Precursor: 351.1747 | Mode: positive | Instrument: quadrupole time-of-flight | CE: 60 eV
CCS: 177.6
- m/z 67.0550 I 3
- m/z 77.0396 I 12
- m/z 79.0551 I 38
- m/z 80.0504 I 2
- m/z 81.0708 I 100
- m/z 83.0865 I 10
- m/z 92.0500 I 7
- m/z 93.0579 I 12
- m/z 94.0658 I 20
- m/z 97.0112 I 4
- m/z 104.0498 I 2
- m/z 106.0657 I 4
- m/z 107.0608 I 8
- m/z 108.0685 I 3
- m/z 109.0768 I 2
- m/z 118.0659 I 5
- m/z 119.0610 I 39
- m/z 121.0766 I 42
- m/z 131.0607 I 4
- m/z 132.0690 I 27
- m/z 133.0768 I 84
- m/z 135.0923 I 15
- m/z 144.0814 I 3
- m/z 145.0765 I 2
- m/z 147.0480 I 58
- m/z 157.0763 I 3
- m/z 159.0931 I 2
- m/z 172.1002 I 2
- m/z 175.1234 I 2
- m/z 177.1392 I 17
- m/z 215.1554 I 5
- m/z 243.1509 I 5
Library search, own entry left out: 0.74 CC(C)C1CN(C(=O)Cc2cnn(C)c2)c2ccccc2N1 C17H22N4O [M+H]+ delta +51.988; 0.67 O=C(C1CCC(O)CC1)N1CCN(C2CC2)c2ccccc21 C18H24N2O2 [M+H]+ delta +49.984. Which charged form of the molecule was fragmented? [M+H]+. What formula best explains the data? C18H26N2O3S. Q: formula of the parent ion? C18H27N2O3S+. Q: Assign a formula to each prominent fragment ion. 147.0480 C6H11O2S+, 133.0768 C8H9N2+, 81.0708 C6H9+. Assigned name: 3-{2-oxo-2-[3-(propan-2-yl)-1,2,3,4-tetrahydroquinoxalin-1-yl]ethyl}-1lambda6-thiane-1,1-dione. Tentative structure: C(C(=O)N1CC(C(C)C)Nc2ccccc21)C1CCCS(=O)(=O)C1.
